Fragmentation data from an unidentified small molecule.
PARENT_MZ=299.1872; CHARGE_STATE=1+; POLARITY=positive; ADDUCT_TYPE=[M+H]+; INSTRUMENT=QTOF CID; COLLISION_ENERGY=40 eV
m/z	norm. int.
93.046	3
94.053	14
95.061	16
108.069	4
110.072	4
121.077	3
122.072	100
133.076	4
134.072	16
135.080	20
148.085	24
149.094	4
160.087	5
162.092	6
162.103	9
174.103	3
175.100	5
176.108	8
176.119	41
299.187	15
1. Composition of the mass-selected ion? C17H23N4O+
2. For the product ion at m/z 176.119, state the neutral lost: C7H9NO
3. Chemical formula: C17H22N4O
4. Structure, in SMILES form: COc1cccc(NC2CCN(c3ccnc(C)n3)CC2)c1
